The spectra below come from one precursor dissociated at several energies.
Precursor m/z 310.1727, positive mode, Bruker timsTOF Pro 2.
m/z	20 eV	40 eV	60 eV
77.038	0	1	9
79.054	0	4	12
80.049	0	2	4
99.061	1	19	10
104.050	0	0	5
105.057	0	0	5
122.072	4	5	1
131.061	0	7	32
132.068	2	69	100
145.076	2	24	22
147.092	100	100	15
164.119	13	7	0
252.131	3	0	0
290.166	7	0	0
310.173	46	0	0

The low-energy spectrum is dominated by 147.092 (C9H11N2+), the high-energy spectrum by 132.068 (C8H8N2+).
Note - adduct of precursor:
[M+H]+
What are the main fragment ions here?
147.092 C9H11N2+, 145.076 C9H9N2+, 132.068 C8H8N2+, 131.061 C8H7N2+, 99.061 C6H8F+, 79.054 C6H7+
What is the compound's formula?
C16H21F2N3O
What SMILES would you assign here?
Cc1ccnc(C(NC(=O)C2CCC(F)(F)CC2)C2CC2)n1
Assigned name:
N-[cyclopropyl(4-methylpyrimidin-2-yl)methyl]-4,4-difluorocyclohexane-1-carboxamide
